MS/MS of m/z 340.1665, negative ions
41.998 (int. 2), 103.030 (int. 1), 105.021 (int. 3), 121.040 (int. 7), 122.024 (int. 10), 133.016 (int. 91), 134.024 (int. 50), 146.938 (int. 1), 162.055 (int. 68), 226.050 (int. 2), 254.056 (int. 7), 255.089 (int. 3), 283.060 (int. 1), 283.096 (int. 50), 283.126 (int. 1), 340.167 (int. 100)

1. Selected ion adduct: [M-H]-
2. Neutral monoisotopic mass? 341.1739
3. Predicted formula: C19H23N3O3
4. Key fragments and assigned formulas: 283.096 C15H13N3O3-, 162.055 C9H8NO2-, 121.040 C6H5N2O-
5. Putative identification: N'-(4-butoxy-3-ethoxybenzylidene)nicotinohydrazide
6. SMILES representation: CCCCOc1ccc(C=NNC(=O)c2cccnc2)cc1OCC
7. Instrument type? Orbitrap ID-X
8. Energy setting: NCE 20/30/60 merged
